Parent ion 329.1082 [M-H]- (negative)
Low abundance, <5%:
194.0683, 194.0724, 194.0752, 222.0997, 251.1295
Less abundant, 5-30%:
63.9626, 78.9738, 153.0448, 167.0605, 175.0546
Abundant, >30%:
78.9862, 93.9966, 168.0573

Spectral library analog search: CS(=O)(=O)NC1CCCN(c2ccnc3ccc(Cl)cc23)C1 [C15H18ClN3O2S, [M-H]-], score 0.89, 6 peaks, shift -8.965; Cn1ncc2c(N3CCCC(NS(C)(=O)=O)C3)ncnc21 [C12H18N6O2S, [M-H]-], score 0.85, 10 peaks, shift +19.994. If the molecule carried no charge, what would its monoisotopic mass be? 330.1150. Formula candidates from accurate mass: C16H18N4O2S (+1.3 ppm), C9H15FN10OS (+6.0 ppm), C17H19N2O3P (+6.5 ppm); 67 CHNOPSFCl formulas within 10 ppm. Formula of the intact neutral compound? C16H18N4O2S. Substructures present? nitrile; sulfonamide; benzene ring; pyridine; piperidine. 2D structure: CS(=O)(=O)NC1CCCN(c2c(C#N)cnc3ccccc23)C1. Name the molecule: N-[1-(3-cyanoquinolin-4-yl)piperidin-3-yl]methanesulfonamide. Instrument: Bruker timsTOF Pro 2. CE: 40 eV. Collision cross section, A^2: 173.8.
